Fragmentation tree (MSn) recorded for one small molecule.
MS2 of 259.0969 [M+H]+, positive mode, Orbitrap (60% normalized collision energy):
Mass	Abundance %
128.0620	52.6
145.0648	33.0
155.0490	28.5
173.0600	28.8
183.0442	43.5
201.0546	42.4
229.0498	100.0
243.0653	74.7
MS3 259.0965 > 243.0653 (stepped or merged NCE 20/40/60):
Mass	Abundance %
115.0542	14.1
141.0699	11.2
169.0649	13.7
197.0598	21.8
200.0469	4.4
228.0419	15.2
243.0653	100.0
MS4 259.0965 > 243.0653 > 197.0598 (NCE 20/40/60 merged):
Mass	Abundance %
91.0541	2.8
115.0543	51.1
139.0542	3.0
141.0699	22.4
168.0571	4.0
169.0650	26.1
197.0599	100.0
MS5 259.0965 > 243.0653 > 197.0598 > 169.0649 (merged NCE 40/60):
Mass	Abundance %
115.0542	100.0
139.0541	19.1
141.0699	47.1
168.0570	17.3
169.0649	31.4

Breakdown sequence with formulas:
C15H15O4+ -(CH4)-> C14H11O4+ -(CH2O2)-> C13H9O2+ -(CO)-> C12H9O+
FORMULA	C15H14O4
SMILES	c12ccc(=O)oc1c(OC)c1c(c2)C=CC(C)(C)O1
NAME	Luvangetin
